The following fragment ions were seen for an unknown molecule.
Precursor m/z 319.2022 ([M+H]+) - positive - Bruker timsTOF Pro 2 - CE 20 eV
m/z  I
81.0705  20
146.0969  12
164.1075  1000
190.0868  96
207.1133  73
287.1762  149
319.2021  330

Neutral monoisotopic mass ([M+H]+): 319.2022 - 1.0073 = 318.1949 Da
Filtering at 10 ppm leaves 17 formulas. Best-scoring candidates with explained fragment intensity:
C11H26N8OS -0.3 ppm, 74%
C18H26N2O3 +1.8 ppm, 99%
C8H24F2N8O3 +3.1 ppm, 92%
C12H27N6O2P +5.1 ppm, 74%
Formula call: C18H26N2O3 | +1.8 ppm | RDBE 7
Identify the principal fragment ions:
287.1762 C17H23N2O2+, loss of methanol (CH4O)
207.1133 C11H15N2O2+, loss of C7H12O
190.0868 C11H12NO2+, loss of C7H15NO
164.1075 C10H14NO+, loss of C8H13NO2
Substructure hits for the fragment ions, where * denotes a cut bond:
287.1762 *C1CCC(NC(=O)N2CCOC(c3ccccc3)C2)CC1
207.1133 *NC(=O)N1CCOC(c2ccccc2)C1
190.0868 *C(=O)N1CCOC(c2ccccc2)C1
164.1075 *N1CCOC(c2ccccc2)C1
These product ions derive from COC1CCC(NC(=O)N2CCOC(c3ccccc3)C2)CC1, molecular formula C18H26N2O3.
